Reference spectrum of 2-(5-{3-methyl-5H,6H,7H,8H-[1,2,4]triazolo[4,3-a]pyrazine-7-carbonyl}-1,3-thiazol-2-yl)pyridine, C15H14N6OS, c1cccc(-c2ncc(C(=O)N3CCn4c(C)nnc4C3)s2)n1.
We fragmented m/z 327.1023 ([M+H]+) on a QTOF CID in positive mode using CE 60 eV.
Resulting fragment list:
78.034: 14, 105.045: 7, 110.072: 3, 117.045: 3, 122.007: 4, 134.006: 6, 134.009: 5, 161.017: 100
